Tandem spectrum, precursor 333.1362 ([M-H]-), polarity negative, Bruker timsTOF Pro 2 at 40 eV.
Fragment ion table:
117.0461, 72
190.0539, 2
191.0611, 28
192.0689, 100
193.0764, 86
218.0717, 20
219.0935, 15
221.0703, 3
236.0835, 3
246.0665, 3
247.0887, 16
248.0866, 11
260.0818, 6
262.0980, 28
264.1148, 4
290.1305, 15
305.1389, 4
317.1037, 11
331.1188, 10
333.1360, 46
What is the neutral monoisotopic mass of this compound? 334.1430. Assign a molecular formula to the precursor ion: C19H17N4O2-. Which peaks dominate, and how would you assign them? 290.1305 C18H16N3O-; 262.0980 C16H12N3O-; 247.0887 C16H11N2O-; 218.0717 C14H8N3-; 193.0764 C13H9N2-; 192.0689 C13H8N2-; 191.0611 C13H7N2-; 117.0461 C7H5N2-. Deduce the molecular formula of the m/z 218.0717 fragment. C14H8N3-. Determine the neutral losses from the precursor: CHNO (isocyanic acid) to 290.1305. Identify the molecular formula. C19H18N4O2. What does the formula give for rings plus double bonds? 13. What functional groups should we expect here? amide; lactam; aniline nitrogen; nitrile; benzene ring; piperazine. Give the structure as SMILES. c1(C#N)ccc(Nc2cccc(C(=O)N3CCNC(=O)C3C)c2)cc1.
